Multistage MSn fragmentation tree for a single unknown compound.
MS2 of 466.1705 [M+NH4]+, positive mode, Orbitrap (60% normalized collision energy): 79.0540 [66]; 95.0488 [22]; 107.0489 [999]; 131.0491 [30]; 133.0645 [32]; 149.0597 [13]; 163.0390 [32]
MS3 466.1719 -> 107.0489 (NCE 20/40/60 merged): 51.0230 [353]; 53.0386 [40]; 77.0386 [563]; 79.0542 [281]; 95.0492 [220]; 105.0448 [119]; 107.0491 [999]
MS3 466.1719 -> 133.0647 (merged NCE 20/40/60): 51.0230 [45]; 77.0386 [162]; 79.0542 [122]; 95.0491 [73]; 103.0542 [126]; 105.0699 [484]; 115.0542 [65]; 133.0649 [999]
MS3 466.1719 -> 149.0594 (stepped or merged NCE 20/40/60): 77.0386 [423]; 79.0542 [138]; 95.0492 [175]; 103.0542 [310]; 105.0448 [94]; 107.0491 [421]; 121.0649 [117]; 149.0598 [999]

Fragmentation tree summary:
C22H28NO10+ -(C15H21NO9)-> C7H7O+
C22H28NO10+ -(C13H19NO9)-> C9H9O+
C22H28NO10+ -(C13H19NO8)-> C9H9O2+
- Which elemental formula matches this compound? C22H24O10
- What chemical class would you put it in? Organic oxygen compounds > Organooxygen compounds > Carbohydrates and carbohydrate conjugates
- Identity: populoside
- What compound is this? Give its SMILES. C1(O)C(CO)OC(Oc2ccccc2COC(=O)C=Cc2ccc(O)c(O)c2)C(O)C1O
- Which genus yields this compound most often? Populus
